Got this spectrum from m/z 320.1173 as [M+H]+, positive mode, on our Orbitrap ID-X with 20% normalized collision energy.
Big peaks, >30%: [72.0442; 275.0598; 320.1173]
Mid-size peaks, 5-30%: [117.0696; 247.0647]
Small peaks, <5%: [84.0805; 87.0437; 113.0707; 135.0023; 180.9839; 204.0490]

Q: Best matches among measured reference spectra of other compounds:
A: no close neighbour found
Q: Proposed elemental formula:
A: C14H17N5O2S
Q: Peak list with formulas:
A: 275.0598 C12H11N4O2S+, 247.0647 C11H11N4OS+, 72.0442 C3H6NO+
Q: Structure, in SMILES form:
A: CN(C)C(=O)N1CCN(C(=O)c2ncnc3ccsc23)CC1
